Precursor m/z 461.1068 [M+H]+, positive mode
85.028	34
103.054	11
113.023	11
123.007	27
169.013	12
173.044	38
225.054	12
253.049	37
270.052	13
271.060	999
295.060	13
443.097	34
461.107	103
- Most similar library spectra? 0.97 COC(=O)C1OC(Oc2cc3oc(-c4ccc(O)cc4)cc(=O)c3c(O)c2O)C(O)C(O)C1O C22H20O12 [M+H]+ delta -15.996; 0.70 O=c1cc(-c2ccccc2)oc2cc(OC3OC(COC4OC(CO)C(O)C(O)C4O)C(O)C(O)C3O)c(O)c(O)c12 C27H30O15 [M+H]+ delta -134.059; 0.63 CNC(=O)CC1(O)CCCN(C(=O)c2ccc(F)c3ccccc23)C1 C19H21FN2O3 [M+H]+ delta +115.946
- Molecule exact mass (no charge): 460.1006
- Give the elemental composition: C22H20O11
- Fragmentation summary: 443.097 C22H19O10+, 271.060 C15H11O5+, 253.049 C15H9O4+, 173.044 C7H9O5+, 85.028 C4H5O2+
- Which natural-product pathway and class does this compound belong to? Shikimates and Phenylpropanoids > Flavonoids > Flavones
- Proposed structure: COC(=O)C1OC(Oc2cc3oc(-c4ccccc4)cc(=O)c3c(O)c2O)C(O)C(O)C1O
- What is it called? Baicalin methyl ester
- MS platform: Orbitrap ID-X
- Which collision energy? merged NCE 15/20/60
